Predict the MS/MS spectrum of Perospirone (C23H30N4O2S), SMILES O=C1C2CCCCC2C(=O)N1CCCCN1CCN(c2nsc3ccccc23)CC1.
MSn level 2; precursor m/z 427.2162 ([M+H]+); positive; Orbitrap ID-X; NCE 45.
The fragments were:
177.048 100 (C9H9N2S+) / 207.112 76 (C11H15N2O2+) / 208.133 46 (C12H18NO2+) / 166.086 43 (C9H12NO2+) / 154.086 35 (C8H12NO2+) / 184.097 27 / 251.175 15 (C14H23N2O2+) / 427.214 12 (C23H31N4O2S+)
